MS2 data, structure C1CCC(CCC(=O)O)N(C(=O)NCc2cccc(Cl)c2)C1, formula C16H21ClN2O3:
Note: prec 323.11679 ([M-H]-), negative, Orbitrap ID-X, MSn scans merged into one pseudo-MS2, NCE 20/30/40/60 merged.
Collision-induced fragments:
x = [156.10278, 138.09243, 136.07680, 110.09757]
abundance = [100, 14, 6, 7]
label = ["C8H14NO2-", "C8H12NO-", "C8H10NO-", "C7H12N-"]
